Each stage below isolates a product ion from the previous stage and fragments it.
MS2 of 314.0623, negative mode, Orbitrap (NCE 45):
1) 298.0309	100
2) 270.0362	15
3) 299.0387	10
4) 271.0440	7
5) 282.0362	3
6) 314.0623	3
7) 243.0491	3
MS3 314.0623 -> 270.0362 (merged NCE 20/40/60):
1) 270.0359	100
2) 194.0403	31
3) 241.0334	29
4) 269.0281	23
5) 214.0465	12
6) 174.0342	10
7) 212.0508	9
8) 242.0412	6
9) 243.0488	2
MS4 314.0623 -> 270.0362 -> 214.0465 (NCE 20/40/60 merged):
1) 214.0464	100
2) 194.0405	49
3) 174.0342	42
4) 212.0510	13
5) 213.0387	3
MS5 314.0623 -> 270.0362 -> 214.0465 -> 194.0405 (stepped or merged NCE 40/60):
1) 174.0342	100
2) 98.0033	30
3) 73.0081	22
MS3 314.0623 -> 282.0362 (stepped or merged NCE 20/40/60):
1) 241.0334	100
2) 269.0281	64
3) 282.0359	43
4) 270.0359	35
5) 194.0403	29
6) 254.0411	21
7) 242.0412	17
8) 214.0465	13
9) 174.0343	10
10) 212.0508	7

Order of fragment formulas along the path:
C17H10F2NO3- -(C2H4O)-> C15H6F2NO2- -(C2O2)-> C13H6F2N- -(FH)-> C13H5FN-
C17H10F2NO3- -(CH4O)-> C16H6F2NO2-
1. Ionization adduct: [M-H]-
2. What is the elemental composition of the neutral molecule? C17H11F2NO3
3. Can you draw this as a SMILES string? COc1ccc(C(=O)c2c[nH]c3cc(F)c(F)cc3c2=O)cc1
4. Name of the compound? 6,7-difluoro-3-(4-methoxybenzoyl)-1,4-dihydroquinolin-4-one
